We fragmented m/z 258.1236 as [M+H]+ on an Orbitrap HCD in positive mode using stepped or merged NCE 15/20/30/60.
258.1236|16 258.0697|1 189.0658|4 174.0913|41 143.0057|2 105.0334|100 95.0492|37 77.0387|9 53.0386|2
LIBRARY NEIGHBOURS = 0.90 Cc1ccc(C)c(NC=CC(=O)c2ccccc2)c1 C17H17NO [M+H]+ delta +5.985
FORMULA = C14H15N3O2
FRAGMENTS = 174.0913 C11H12NO+, 105.0334 C7H5O+, 77.0387 C6H5+
DIAGNOSTIC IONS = 105.0334 = benzoyl, 77.0387 = phenyl
SMILES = Cc1nnc(C2CCCN2C(=O)c2ccccc2)o1
